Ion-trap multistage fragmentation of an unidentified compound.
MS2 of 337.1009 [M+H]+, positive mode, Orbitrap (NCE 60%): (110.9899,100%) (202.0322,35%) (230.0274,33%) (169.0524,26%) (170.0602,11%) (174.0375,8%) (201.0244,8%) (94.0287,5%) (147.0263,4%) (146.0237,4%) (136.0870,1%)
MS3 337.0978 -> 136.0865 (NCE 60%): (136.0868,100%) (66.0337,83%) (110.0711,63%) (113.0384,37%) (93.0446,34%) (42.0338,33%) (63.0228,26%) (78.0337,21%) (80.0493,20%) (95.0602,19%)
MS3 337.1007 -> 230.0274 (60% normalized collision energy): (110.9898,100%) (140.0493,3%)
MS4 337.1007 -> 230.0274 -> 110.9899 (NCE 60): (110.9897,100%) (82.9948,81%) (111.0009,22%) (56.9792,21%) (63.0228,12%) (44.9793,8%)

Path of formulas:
C19H17N2O2S+ -(C7H9N)-> C12H8NO2S+ -(C7H5NO)-> C5H3OS+
Proposed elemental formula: C19H16N2O2S. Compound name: N-[3-(3-toluidinocarbonyl)phenyl]-2-thiophenecarboxamide. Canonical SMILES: Cc1cccc(NC(=O)c2cccc(NC(=O)c3cccs3)c2)c1.
